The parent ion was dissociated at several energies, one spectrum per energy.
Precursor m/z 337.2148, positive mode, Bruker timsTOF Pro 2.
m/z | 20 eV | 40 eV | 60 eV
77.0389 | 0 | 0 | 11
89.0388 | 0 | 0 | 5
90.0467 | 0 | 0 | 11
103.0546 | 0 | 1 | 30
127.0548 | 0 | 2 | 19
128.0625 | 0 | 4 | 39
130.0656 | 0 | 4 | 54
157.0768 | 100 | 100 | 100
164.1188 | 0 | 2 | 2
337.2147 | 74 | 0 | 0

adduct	[M+H]+
fragments	157.0768 C10H9N2+, 130.0656 C9H8N+, 128.0625 C10H8+, 127.0548 C10H7+, 103.0546 C8H7+, 90.0467 C7H6+, 77.0389 C6H5+
formula	C19H24N6
smiles	CC(C)c1nc2n(n1)CC(NCc1ccc(-n3cccn3)cc1)CC2
